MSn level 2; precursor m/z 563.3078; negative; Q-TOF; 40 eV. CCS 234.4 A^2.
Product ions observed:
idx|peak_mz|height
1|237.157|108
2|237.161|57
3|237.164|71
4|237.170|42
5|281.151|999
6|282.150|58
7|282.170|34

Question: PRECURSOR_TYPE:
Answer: [2M-H]-
Question: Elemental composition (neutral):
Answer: C14H22N2O4
Question: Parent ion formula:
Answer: C28H43N4O8-
Question: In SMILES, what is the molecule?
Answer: C1CC(C(=O)O)CN1C(=O)C(C(C)C)N1CCCC1=O
